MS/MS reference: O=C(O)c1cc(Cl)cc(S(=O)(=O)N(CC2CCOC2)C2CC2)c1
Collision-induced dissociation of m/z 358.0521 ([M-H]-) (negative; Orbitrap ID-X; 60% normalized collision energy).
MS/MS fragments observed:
strong (>30%): 63.9619
medium (5-30%): 64.9697 97.0112
